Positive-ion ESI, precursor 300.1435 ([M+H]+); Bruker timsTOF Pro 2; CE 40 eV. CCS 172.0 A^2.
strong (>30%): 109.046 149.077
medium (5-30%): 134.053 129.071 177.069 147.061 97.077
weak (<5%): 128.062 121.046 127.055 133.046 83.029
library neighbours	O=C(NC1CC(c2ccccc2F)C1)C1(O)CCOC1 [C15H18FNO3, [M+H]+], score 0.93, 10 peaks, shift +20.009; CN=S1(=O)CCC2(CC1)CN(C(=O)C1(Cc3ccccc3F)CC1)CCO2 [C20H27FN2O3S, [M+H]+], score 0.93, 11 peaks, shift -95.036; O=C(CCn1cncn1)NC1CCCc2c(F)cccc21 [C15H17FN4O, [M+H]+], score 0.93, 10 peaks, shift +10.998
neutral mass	299.1355
candidate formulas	C9H22ClN5O4 (+0.6 ppm), C12H23F2NO3S (-1.5 ppm), C15H22FNO2S (+2.3 ppm), C9H23Cl2N7 (-9.9 ppm); 24 CHNOPSFCl formulas within 10 ppm
formula	C15H22FNO2S
precursor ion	C15H23FNO2S+
fragments	149.077 C10H10F+, 147.061 C10H8F+, 134.053 C9H7F+, 128.062 C10H8+, 109.046 C7H6F+
smiles	CCS(=O)(=O)CC(C)NC1CC(c2ccc(F)cc2)C1
